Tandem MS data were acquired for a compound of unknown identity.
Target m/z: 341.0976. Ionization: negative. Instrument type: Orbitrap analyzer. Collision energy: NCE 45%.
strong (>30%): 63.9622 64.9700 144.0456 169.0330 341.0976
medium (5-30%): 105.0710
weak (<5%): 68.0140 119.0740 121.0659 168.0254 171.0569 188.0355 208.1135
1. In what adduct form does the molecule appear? [M-H]-
2. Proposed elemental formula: C18H18N2O3S
3. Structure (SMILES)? O=S(=O)(NCc1cncc(-c2ccco2)c1)c1ccc(C)c(C)c1
